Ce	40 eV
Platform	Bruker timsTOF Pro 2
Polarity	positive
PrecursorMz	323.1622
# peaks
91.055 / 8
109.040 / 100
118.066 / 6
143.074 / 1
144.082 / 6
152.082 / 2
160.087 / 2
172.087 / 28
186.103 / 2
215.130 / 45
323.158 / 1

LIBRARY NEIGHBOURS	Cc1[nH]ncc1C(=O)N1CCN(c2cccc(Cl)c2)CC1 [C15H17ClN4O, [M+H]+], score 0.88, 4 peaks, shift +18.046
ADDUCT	[M+H]+
FORMULA	C17H18N6O
DIAGNOSTIC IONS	91.055 = benzyl/tropylium
NAME	5-{3-benzyl-5H,6H,7H,8H-[1,2,4]triazolo[4,3-a]pyrazine-7-carbonyl}-3-methyl-1H-pyrazole
SMILES	Cc1cc(C(=O)N2CCn3c(Cc4ccccc4)nnc3C2)[nH]n1
